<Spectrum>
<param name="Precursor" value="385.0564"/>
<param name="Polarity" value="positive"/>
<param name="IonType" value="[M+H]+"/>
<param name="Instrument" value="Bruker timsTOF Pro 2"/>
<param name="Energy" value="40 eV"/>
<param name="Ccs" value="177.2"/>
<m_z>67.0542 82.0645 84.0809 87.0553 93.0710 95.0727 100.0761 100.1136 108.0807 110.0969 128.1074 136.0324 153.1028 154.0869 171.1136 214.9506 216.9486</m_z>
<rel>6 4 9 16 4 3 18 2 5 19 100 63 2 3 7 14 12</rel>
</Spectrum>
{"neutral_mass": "384.0485", "precursor_ion": "C16H19BrFN2O3+", "fragments": "214.9506 C8H5BrFO+; 171.1136 C8H15N2O2+; 136.0324 C8H5FO+; 128.1074 C7H14NO+; 110.0969 C7H12N+; 100.0761 C5H10NO+; 87.0553 C3H7N2O+; 84.0809 C5H10N+", "formula": "C16H18BrFN2O3", "rdbe": "8", "groups": "urea, benzene ring, aryl fluoride, aryl bromide", "smiles": "O=C(NC1COc2cc(F)c(Br)cc21)N1CCOCC2(CC2)C1"}
